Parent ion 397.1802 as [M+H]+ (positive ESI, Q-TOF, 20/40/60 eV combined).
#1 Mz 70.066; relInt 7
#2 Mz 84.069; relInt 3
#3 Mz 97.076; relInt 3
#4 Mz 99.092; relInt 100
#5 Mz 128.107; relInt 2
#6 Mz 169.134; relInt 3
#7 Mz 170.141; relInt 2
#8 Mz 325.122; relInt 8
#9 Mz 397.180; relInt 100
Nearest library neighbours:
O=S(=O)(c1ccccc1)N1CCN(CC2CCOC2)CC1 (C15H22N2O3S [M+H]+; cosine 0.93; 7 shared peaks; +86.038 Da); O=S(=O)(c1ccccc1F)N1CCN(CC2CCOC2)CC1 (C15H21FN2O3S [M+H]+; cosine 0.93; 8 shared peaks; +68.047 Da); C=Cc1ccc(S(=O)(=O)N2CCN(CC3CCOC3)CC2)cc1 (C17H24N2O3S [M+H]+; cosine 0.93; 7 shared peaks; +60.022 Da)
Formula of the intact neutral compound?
C19H28N2O5S
Which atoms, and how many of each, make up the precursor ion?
C19H29N2O5S+
Assigned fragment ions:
325.122 C15H21N2O4S+, 99.092 C5H11N2+, 70.066 C4H8N+
Canonical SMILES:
CC(C)c1ccc(C(=O)O)cc1S(=O)(=O)N1CCN(CC2CCOC2)CC1
